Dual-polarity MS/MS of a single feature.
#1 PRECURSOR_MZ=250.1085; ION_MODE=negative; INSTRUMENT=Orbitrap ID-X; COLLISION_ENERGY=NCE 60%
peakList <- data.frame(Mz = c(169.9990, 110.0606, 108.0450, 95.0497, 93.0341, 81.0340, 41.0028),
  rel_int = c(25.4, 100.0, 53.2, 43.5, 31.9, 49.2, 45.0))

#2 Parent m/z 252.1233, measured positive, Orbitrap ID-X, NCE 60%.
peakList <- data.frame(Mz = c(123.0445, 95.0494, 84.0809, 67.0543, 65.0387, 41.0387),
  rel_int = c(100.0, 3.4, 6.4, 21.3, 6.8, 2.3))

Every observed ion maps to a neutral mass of 251.1158 from 250.1085 as [M-H]-; 251.1160 from 252.1233 as [M+H]+.
Elemental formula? C13H17NO4
Note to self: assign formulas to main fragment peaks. from the [M+H]+ precursor, 123.0445 C7H7O2+, 95.0494 C6H7O+, 84.0809 C5H10N+, 67.0543 C5H7+, 65.0387 C5H5+
Best-matching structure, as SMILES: Cc1cc(C)c(C(=O)N2CCCCC2C(=O)O)o1
